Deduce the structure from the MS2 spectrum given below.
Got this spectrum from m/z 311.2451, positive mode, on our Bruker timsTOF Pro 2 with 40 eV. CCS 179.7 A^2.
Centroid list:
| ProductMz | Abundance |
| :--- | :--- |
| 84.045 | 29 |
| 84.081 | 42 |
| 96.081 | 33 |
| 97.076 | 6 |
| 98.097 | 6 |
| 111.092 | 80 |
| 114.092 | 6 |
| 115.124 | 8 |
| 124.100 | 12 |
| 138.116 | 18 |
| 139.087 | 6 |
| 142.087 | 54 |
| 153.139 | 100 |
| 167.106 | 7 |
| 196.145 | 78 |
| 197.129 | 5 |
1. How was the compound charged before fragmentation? [M+H]+
2. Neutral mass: 310.2369
3. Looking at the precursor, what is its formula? C16H31N4O2+
4. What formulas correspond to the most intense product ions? 196.145 C10H18N3O+; 153.139 C9H17N2+; 142.087 C7H12NO2+; 138.116 C8H14N2+; 111.092 C6H11N2+; 96.081 C6H10N+; 84.081 C5H10N+; 84.045 C4H6NO+
5. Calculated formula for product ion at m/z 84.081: C5H10N+
6. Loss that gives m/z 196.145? C6H13NO
7. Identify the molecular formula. C16H30N4O2
8. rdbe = 4
9. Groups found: tertiary amine, urea, piperazine, morpholine
10. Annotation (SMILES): N1(CC)CCN(C2CN(C(=O)N3CC(C)OC(C)C3)C2)CC1
11. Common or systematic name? (2R,6S)-4-[3-(4-ethylpiperazin-1-yl)azetidine-1-carbonyl]-2,6-dimethylmorpholine
